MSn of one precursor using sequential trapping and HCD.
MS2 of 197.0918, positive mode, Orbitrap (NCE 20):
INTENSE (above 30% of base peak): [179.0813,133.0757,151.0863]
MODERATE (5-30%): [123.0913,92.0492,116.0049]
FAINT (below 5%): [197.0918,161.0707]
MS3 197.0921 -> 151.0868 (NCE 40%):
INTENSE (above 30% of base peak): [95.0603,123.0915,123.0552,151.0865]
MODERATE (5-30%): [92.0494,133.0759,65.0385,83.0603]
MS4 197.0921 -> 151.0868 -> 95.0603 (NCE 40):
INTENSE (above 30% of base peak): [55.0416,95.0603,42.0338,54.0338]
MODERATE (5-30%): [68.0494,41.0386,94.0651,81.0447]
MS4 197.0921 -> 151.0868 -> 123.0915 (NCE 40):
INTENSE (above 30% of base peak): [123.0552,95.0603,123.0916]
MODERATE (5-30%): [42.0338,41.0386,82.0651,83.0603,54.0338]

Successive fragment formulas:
C9H13N2O3+ -(CH2O2)-> C8H11N2O+ -(C3H4O)-> C5H7N2+
C9H13N2O3+ -(CH2O2)-> C8H11N2O+ -(CO)-> C7H11N2+
Q: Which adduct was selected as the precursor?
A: [M+H]+
Q: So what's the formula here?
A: C9H12N2O3
Q: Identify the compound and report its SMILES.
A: O1CCC(c2nn(C)cc2C(=O)O)C1
